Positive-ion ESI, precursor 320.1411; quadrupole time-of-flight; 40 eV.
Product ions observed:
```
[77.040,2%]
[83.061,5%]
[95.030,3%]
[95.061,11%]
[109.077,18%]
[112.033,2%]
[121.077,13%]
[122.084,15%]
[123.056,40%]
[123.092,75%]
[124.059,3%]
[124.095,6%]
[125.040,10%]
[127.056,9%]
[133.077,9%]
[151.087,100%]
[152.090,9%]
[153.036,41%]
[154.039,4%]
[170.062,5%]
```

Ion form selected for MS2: [M+H]+
How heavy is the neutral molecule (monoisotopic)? 319.1332
Label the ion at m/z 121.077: C7H9N2+
Neutral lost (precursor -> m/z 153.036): C8H13N3O
Chemical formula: C16H18FN3O3
Present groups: amide, methoxy, benzene ring, imidazole, aryl fluoride
Structural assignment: c1(C2(NC(=O)c3ccc(F)c(OC)c3)CCOC2)nc(C)c[nH]1
